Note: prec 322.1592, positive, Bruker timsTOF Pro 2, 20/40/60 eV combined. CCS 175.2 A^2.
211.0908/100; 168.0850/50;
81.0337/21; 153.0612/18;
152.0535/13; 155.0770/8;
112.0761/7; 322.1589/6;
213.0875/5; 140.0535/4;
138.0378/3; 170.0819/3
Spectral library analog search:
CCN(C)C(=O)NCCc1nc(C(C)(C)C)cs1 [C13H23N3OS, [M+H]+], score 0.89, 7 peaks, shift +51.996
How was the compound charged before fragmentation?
[M+H]+
Monoisotopic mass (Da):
321.1511
Deduce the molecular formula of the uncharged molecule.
C16H23N3O2S
Note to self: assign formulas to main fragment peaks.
211.0908 C10H15N2OS+, 168.0850 C9H14NS+, 155.0770 C8H13NS+, 153.0612 C8H11NS+, 152.0535 C8H10NS+, 140.0535 C7H10NS+, 112.0761 C6H10NO+, 81.0337 C5H5O+
What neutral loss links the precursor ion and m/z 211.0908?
C6H9NO
IHD?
7
Candidate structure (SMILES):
CN(Cc1ccco1)C(=O)NCCc1nc(C(C)(C)C)cs1
